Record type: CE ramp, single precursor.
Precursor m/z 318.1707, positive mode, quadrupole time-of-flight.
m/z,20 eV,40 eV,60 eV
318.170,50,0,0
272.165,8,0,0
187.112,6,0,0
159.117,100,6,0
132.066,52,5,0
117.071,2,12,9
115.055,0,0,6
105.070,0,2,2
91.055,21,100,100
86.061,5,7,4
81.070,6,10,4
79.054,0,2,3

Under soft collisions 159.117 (C12H15+) leads; under hard collisions 91.055 (C7H7+) leads.
PRECURSOR_TYPE: [M+H]+. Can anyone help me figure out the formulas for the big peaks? 159.117 C12H15+, 132.066 C5H10NO3+, 117.071 C9H9+, 91.055 C7H7+, 81.070 C6H9+. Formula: C18H23NO4. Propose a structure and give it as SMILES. C(=O)(C1CCC(c2ccccc2)CC1)N1CCOC(C(=O)O)C1. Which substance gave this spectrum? 4-(4-phenylcyclohexanecarbonyl)morpholine-2-carboxylic acid.
